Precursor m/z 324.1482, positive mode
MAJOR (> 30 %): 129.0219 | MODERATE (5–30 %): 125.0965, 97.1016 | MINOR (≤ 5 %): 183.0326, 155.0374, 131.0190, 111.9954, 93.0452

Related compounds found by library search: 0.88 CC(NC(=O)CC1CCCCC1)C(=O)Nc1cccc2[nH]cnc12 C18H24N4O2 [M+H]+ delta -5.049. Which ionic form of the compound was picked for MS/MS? [M+H]+. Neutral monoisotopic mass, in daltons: 323.1401. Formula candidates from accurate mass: C9H21F4N5OS (+1.9 ppm), C13H25NO6S (+2.1 ppm), C14H27ClNO3P (-2.4 ppm), C16H22ClN3O2 (+2.7 ppm), C11H23Cl2N7 (+5.3 ppm); 36 CHNOPSFCl formulas within 10 ppm. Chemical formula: C16H22ClN3O2. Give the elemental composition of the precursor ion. C16H23ClN3O2+. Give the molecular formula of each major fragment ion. 129.0219 C5H6ClN2+; 125.0965 C8H13O+; 97.1016 C7H13+. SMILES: c1ccnc(NC(=O)C(C)NC(=O)CC2CCCCC2)c1Cl. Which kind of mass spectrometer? Bruker timsTOF Pro 2. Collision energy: 40 eV. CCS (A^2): 178.3.
